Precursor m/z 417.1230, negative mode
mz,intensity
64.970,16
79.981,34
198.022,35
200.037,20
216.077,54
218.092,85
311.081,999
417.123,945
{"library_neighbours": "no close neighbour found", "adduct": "[M-H]-", "formula": "C19H22N4O5S", "smiles": "COc1ccccc1CNS(=O)(=O)c1cc(-c2[nH]ncc2C(=O)N(C)C)oc1C", "name": "5-(4-{[(2-METHOXYPHENYL)METHYL]SULFAMOYL}-5-METHYLFURAN-2-YL)-N,N-DIMETHYL-1H-PYRAZOLE-4-CARBOXAMIDE", "instrument": "Orbitrap ID-X", "collision_energy": "NCE 20"}
